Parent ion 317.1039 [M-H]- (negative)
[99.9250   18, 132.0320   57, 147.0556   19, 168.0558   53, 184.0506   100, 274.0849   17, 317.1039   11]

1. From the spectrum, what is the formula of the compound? C18H14N4O2
2. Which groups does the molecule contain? methoxy, benzene ring, pyrazole
3. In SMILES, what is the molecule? COc1ccccc1-c1noc(-c2cc(-c3ccccc3)n[nH]2)n1
4. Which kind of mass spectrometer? Orbitrap ID-X
5. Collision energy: NCE 45
